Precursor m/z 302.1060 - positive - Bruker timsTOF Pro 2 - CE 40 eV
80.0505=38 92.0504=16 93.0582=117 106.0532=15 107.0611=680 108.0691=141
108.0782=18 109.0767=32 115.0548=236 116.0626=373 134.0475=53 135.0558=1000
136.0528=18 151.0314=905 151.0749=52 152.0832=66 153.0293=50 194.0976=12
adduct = [M+H]+
formula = C16H16ClN3O
fragments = 151.0314 C9H8Cl+; 135.0558 C7H7N2O+; 107.0611 C6H7N2+
smiles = c1cnccc1CNC(=O)NC1CCc2cc(Cl)ccc21
name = 3-(5-chloro-2,3-dihydro-1H-inden-1-yl)-1-[(pyridin-4-yl)methyl]urea
